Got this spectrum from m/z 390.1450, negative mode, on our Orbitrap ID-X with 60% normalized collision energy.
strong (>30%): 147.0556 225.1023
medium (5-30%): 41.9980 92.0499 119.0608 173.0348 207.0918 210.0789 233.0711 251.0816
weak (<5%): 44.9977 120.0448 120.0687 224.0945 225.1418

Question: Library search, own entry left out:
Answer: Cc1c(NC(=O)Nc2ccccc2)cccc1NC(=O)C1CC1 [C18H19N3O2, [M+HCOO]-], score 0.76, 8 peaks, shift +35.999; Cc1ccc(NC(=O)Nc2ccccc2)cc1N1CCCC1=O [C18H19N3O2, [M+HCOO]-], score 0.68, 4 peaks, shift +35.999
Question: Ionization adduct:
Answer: [M+HCOO]-
Question: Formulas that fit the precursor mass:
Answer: C12H25ClFN3O5 (+0.3 ppm), C16H19F4N3O (+1.1 ppm), C21H19N3O2 (-2.7 ppm); 29 CHNOPSFCl formulas within 5 ppm
Question: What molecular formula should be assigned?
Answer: C21H19N3O2
Question: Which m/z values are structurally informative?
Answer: 41.9980 = cyanate
Question: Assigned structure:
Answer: Cc1cc(NC(=O)Nc2ccccc2)ccc1NC(=O)c1ccccc1
